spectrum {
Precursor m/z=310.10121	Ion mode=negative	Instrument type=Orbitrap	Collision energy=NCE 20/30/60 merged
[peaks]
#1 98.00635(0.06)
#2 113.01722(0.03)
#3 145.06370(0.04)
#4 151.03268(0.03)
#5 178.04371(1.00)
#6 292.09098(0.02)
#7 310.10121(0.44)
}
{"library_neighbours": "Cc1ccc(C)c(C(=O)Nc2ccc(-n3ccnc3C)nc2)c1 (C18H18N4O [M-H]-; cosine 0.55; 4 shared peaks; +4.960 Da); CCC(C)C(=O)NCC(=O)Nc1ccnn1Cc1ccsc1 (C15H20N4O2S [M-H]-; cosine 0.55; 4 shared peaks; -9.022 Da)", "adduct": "[M-H]-", "formula": "C17H17N3OS", "rdbe": "11", "name": "N-[2-METHYL-5-(1H-PYRAZOL-5-YL)THIOPHEN-3-YL]-3-PHENYLPROPANAMIDE", "smiles": "Cc1sc(-c2ccn[nH]2)cc1NC(=O)CCc1ccccc1"}
